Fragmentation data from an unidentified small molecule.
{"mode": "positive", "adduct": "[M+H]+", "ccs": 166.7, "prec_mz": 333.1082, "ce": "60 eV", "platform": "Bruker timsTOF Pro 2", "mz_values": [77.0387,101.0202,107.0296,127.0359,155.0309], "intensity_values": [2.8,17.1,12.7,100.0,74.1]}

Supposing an [M+H]+ ion, M works out to 333.1082 - 1.0073 = 332.1009 Da.
Taking C14H18F2N2O3S from the 81 candidates at 10 ppm (+0.9 ppm error, RDBE 6).
So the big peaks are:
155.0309 C8H5F2O+, loss of C6H14N2O2S
127.0359 C7H5F2+, loss of C7H14N2O3S
107.0296 C7H4F+, loss of C7H15FN2O3S
Match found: C14H18F2N2O3S / Cc1cc(C(=O)N2CCN(S(C)(=O)=O)C(C)C2)c(F)cc1F
